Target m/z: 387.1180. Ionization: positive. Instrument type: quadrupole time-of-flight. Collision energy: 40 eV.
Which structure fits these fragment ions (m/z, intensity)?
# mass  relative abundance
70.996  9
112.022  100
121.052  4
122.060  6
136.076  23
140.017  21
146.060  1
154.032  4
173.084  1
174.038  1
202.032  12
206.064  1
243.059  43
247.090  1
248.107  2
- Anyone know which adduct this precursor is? [M+H]+
- Uncharged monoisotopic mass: 386.1100
- What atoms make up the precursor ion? C20H20FN2O3S+
- Assign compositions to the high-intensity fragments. 243.059 C13H11N2OS+, 140.017 C6H6NOS+, 136.076 C8H10NO+, 122.060 C7H8NO+, 112.022 C5H6NS+
- Any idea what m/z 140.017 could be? C6H6NOS+
- Mass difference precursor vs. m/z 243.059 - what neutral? C7H9FO2
- Predicted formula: C20H19FN2O3S
- Rings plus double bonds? 12
- Functional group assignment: amide, methoxy, benzene ring, thiazole, aryl fluoride
- Report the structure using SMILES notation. COc1ccc(COc2cccc(F)c2)cc1NC(=O)Cc1csc(C)n1
